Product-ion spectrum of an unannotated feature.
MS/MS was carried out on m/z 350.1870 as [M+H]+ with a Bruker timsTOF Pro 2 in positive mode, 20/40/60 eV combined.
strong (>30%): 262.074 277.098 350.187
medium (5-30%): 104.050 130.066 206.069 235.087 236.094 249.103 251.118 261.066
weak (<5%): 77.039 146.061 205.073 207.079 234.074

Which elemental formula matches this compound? C21H23N3O2
Name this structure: N-(butan-2-yl)-3-(2-methoxyphenyl)-1-phenyl-1H-pyrazole-4-carboxamide
Write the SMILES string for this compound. CCC(C)NC(=O)c1cn(-c2ccccc2)nc1-c1ccccc1OC
